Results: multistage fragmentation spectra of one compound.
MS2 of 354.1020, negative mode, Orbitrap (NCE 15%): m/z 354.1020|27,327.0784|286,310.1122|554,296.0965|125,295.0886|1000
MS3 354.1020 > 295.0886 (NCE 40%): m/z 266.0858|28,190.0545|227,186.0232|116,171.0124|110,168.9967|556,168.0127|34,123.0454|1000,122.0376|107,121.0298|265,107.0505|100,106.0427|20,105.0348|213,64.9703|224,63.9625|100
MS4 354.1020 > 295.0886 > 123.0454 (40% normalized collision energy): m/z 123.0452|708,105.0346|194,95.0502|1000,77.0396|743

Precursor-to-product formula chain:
C16H20NO6S- -(C2H3O2)-> C14H17NO4S- -(C7H10NO2S)-> C7H7O2-
What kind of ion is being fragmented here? [M-H]-. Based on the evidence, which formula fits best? C16H21NO6S. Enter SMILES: COc1ccc(CC(=O)O)cc1S(=O)(=O)N1CCC2(CCO2)CC1.
